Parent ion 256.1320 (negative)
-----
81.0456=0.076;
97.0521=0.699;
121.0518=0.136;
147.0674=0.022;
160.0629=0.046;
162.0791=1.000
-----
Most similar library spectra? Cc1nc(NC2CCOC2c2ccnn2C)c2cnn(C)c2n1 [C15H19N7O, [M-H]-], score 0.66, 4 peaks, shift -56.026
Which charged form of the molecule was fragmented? [M-H]-
Uncharged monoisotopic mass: 257.1389
Formula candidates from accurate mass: C12H15N7 (+1.5 ppm), C8H20FN3O5 (+2.2 ppm), C9H16FN7O (-3.0 ppm), C6H17F2N7O2 (-7.4 ppm); 11 CHNOPSFCl formulas within 10 ppm
Provide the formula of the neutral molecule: C12H15N7
What's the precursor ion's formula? C12H14N7-
Give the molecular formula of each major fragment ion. 162.0791 C7H8N5-, 160.0629 C7H6N5-, 81.0456 C4H5N2-
Elucidated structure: Cc1cc(NCCc2cc[nH]n2)n2nc(C)nc2n1
Which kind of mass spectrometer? Bruker timsTOF Pro 2
Which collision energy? 40 eV
CCS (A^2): 161.4
